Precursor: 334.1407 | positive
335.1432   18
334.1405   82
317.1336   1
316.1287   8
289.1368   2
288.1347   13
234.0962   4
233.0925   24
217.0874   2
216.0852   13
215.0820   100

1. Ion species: [M+H]+
2. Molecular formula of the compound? C16H19N3O5
3. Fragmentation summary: 316.1287 C16H18N3O4+; 288.1347 C15H18N3O3+; 215.0820 C12H11N2O2+
4. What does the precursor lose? H2O (water) to 316.1287, CH2O2 (formic acid (or H2O + CO)) to 288.1347
5. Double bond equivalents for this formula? 9
6. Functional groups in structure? carboxylic acid, amide, alcohol, methoxy, benzene ring, imidazole
7. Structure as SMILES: COc1cccc(-c2nc(C(=O)NCC(C)(O)C(=O)O)c(C)[nH]2)c1
8. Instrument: Bruker timsTOF Pro 2
9. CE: 20 eV
10. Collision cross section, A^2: 183.5
